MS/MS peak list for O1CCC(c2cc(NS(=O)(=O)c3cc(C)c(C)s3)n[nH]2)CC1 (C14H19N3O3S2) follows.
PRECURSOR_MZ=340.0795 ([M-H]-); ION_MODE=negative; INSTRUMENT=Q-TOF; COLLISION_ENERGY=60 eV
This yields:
Major: 111.028 [C6H7S-] | Moderate: 70.997, 96.004 [C5H4S-]
